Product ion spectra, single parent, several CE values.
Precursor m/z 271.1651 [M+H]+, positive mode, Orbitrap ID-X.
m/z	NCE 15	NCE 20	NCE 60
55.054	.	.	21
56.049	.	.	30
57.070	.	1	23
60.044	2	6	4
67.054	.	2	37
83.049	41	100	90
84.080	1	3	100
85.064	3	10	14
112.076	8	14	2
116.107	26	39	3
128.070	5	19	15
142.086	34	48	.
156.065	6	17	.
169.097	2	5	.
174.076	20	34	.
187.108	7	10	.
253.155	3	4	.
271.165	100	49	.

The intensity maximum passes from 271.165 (C13H23N2O4+) at low energy to 84.080 (C5H10N+) at high energy.
Question: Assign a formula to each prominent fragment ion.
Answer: 156.065 C7H10NO3+, 142.086 C7H12NO2+, 128.070 C6H10NO2+, 116.107 C6H14NO+, 112.076 C6H10NO+, 85.064 C5H9O+, 84.080 C5H10N+, 83.049 C5H7O+
Question: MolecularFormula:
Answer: C13H22N2O4
Question: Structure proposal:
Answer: CN(C(=O)N1CCCC(C(=O)O)C1)C1CCOCC1
